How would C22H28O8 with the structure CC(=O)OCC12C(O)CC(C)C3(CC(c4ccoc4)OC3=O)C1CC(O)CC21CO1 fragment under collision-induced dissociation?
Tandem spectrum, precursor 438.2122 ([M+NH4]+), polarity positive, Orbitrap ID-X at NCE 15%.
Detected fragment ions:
Big peaks (> 30 %):
297.1490; 325.1440; 343.1543; 361.1649
Mid-size peaks (5–30 %):
95.0491; 201.1276; 203.1069; 231.1020; 239.1491; 251.1432; 269.1540; 279.1385; 307.1333; 313.1439; 315.1596; 403.1756
